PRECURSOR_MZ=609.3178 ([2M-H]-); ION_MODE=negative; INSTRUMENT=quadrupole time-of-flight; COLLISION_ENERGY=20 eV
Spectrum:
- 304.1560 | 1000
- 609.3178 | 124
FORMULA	C17H23NO4
PRECURSOR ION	C34H45N2O8-
FRAGMENTS	304.1560 C17H22NO4-
